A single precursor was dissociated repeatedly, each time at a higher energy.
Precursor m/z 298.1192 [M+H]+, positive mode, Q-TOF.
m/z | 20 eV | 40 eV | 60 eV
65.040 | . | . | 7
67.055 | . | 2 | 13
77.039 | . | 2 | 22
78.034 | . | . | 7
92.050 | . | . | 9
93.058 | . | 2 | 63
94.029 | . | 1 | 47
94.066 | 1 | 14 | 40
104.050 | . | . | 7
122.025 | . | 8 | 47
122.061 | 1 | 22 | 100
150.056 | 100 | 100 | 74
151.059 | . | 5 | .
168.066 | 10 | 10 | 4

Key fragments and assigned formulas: 122.061 C7H8NO+, 94.066 C6H8N+, 94.029 C5H4NO+, 93.058 C6H7N+, 77.039 C6H5+, 67.055 C5H7+
Formula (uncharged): C16H15N3O3
Q: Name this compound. 5-(2-cyclobutyl-1,3-oxazol-4-yl)-3-(2-methoxyphenyl)-1,2,4-oxadiazole
Deduced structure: COc1ccccc1-c1noc(-c2coc(C3CCC3)n2)n1
